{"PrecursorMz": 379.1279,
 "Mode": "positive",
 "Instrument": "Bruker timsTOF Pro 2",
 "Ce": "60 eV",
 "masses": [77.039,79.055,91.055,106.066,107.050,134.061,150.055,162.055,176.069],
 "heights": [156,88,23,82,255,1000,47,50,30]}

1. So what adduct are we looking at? [M+H]+
2. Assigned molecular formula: C19H17F3N2O3
3. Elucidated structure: O=C(CCN1C(=O)COc2ccccc21)N(CC(F)(F)F)c1ccccc1
